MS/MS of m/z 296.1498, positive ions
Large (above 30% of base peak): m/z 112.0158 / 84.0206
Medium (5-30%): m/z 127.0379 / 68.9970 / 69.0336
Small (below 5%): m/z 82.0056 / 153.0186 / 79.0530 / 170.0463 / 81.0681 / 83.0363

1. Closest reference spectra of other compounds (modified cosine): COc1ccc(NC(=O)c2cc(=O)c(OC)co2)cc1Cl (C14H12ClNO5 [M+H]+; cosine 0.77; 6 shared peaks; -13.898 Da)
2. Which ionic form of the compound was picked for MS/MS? [M+H]+
3. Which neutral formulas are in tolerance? C15H21NO5 (+1.9 ppm), C8H19ClFN9 (-3.6 ppm), C14H22N3O2P (-8.3 ppm), C12H25NO5S (-9.6 ppm); 18 CHNOPSFCl formulas within 10 ppm
4. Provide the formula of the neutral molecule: C15H21NO5
5. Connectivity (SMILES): COc1coc(C(=O)NCC2CC(C)OC(C)C2)cc1=O
6. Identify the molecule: N-[(2,6-dimethyloxan-4-yl)methyl]-5-methoxy-4-oxo-4H-pyran-2-carboxamide
7. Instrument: Bruker timsTOF Pro 2
8. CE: 60 eV
9. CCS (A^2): 177.6
